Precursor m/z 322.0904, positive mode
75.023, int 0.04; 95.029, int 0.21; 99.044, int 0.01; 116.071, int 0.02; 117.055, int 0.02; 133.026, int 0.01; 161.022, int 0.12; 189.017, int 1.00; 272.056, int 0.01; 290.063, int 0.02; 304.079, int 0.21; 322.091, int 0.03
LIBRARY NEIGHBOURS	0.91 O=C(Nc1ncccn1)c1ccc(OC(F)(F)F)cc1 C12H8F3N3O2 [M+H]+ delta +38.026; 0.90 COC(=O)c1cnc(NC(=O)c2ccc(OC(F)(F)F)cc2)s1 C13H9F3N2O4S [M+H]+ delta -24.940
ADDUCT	[M+H]+
CANDIDATE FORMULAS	C13H14F3NO5 (+2.2 ppm), C11H19N3O4S2 (+4.4 ppm), C11H14ClF2N5O2 (+8.5 ppm), C8H21ClFN5OS2 (-9.0 ppm), C16H17Cl2N3 (+9.9 ppm); 68 CHNOPSFCl formulas within 10 ppm
FORMULA	C13H14F3NO5
FRAGMENTS	304.079 C13H13F3NO4+, 189.017 C8H4F3O2+, 161.022 C7H4F3O+
SMILES	COC(=O)CC(O)CNC(=O)c1cccc(OC(F)(F)F)c1
NAME	methyl 3-hydroxy-4-{[3-(trifluoromethoxy)phenyl]formamido}butanoate
INSTRUMENT	Bruker timsTOF Pro 2
COLLISION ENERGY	stepped 20/40/60 eV
CCS	169.5
